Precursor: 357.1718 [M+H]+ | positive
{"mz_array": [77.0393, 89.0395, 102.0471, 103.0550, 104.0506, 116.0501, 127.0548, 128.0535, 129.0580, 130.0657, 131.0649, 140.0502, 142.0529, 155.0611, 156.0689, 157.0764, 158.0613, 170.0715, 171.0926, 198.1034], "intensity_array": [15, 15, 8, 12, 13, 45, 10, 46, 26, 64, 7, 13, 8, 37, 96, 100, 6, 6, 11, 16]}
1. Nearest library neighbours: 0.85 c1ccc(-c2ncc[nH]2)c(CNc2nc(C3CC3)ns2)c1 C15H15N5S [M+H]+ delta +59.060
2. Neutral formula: C22H20N4O
3. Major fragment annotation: 157.0764 C10H9N2+; 156.0689 C10H8N2+; 116.0501 C8H6N+
4. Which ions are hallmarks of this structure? 77.0393 = phenyl
5. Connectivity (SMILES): CC(C)N(Cc1ccc(C#N)cc1)C(=O)c1cnnc(-c2ccccc2)c1
6. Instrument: Bruker timsTOF Pro 2
7. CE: 60 eV
8. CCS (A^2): 184.6
